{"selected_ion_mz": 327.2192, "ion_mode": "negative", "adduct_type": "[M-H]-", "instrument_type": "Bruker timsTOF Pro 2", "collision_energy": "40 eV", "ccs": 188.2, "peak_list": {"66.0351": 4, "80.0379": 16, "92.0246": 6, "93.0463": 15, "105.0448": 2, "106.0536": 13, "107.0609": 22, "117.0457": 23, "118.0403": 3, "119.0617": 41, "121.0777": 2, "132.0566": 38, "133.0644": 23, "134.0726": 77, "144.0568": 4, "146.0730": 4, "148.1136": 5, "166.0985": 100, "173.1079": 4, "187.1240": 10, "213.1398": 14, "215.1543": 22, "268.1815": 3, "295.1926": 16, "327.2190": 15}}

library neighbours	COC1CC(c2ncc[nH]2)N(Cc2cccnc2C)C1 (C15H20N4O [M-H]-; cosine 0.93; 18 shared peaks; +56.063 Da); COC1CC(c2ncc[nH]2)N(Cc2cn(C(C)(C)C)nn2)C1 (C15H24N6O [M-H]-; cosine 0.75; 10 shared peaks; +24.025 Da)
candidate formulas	C19H28N4O (+0.5 ppm), C9H26F2N10O (+1.7 ppm), C14H28F4N4 (+4.5 ppm), C9H29FN10S (-5.1 ppm), C16H32N4OS (-9.8 ppm); 15 CHNOPSFCl formulas within 10 ppm
formula	C19H28N4O
fragments	166.0985 C8H12N3O-; 134.0726 C7H8N3-; 132.0566 C7H6N3-; 119.0617 C7H7N2-; 117.0457 C7H5N2-
smiles	COC1CC(c2ncc[nH]2)N(Cc2ccc(C(C)C)nc2CC)C1
